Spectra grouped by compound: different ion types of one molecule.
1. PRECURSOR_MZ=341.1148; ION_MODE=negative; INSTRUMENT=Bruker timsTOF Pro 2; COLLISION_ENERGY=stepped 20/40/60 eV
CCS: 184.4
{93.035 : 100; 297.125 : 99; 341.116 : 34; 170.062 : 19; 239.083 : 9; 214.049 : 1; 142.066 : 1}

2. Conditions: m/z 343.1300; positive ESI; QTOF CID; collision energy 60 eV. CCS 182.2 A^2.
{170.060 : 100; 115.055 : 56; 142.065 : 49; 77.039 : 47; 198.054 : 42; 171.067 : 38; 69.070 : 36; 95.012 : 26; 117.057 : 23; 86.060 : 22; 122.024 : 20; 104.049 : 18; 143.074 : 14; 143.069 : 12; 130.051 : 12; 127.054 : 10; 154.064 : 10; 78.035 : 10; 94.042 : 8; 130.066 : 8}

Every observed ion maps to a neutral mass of 342.1221 from 341.1148 as [M-H]-, 342.1227 from 343.1300 as [M+H]+.
{"formula": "C18H18N2O5", "fragments": "from the [M-H]- precursor, 297.125 C17H17N2O3-; 239.083 C14H11N2O2-; 170.062 C11H8NO-; 93.035 C6H5O-", "smiles": "O=C(O)CC1COCCN1C(=O)c1ccc(Oc2ccccc2)nc1"}
